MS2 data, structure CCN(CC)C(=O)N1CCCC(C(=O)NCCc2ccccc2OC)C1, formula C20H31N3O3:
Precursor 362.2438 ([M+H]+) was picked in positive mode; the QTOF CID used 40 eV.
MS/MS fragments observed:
Tall | 84.081 [C5H10N+] / 100.076 [C5H10NO+] / 112.076 [C6H10NO+] / 135.081 [C9H11O+]
Medium | 72.045 [C3H6NO+] / 105.070 [C8H9+] / 178.087 [C10H12NO2+] / 211.145 [C11H19N2O2+]
Short | 79.055 [C6H7+] / 164.108 [C10H14NO+] / 183.150 [C10H19N2O+] / 289.155 [C16H21N2O3+]
Ion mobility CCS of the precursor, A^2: 188.4
